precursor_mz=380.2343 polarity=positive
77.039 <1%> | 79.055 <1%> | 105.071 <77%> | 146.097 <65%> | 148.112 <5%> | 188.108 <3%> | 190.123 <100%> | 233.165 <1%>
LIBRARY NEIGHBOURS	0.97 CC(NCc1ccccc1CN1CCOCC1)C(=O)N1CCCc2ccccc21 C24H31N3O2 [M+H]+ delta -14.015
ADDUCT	[M+H]+
FORMULA	C23H29N3O2
FRAGMENTS	190.123 C12H16NO+, 146.097 C10H12N+, 105.071 C8H9+
SMILES	CC(NCc1ccccc1CN1CCOCC1)C(=O)N1CCc2ccccc21
INSTRUMENT	Bruker timsTOF Pro 2
COLLISION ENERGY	40 eV
CCS	189.8
